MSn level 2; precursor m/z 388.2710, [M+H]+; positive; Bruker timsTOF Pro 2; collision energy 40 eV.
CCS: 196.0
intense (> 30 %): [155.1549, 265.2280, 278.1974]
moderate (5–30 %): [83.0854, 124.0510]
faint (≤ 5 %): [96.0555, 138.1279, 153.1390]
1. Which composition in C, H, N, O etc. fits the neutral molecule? C21H33N5O2
2. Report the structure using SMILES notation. Cc1n[nH]c(CC(=O)N2CCCC(C3CCN(C(=O)C4CCCCC4)C3)C2)n1
3. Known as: 1-[3-(1-cyclohexanecarbonylpyrrolidin-3-yl)piperidin-1-yl]-2-(3-methyl-1H-1,2,4-triazol-5-yl)ethan-1-one
